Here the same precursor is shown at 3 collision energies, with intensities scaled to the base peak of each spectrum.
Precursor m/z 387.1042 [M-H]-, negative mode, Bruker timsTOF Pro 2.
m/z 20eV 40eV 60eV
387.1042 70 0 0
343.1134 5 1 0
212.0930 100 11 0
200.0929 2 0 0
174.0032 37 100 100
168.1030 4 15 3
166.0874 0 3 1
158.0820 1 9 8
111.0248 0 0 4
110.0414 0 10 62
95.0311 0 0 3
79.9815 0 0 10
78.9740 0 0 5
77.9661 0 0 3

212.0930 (C10H14NO4-) rules the low-energy spectrum, and 174.0032 (C6H5FNO2S-) rules the high-energy one.
State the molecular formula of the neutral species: C16H21FN2O6S. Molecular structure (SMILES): O=C(CCNS(=O)(=O)c1ccc(F)cc1)NC(C(=O)O)C1CCCOC1.
